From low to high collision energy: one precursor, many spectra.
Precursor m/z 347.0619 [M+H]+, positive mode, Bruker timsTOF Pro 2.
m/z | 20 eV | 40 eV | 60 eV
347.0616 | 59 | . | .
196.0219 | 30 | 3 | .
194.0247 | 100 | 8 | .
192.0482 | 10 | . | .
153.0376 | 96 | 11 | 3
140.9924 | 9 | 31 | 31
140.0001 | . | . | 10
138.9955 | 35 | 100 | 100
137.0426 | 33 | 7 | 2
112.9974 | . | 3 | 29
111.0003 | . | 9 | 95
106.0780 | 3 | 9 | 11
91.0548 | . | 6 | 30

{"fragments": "153.0376 C8H9OS+, 137.0426 C8H9S+, 111.0003 C6H4Cl+, 106.0780 C8H10+, 91.0548 C7H7+", "formula": "C17H15ClN2O2S", "smiles": "c1cc(Cl)ccc1-c1nc(CS(=O)c2ccc(C)c(C)c2)no1"}
